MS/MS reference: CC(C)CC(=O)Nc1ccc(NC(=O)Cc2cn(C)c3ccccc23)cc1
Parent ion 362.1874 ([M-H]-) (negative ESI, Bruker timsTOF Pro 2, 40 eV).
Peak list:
217.0985 (100, C12H13N2O2-), 133.0408 (42, C7H5N2O-), 191.1189 (27, C11H15N2O-), 278.1303 (13, C17H16N3O-), 362.1880 (12, C22H24N3O2-), 190.1104 (9, C11H14N2O-), 106.0539 (2, C6H6N2-)
